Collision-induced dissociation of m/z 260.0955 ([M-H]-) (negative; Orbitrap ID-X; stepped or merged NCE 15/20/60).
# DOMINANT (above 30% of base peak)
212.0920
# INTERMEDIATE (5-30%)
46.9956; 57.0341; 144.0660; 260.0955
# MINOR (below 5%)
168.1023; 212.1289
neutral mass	261.1035
candidate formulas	C8H17F2NO6 (+1.5 ppm), C14H16ClN3 (-1.9 ppm), C11H19NO4S (-2.7 ppm), C9H13F2N5O2 (-3.7 ppm); 6 CHNOPSFCl formulas within 5 ppm
formula	C11H19NO4S
neutral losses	CH4S (methanethiol) to 212.0920
groups	carboxylic acid; amide; thioether; morpholine
smiles	CSCC(C)C(=O)N1CCOCC1CC(=O)O
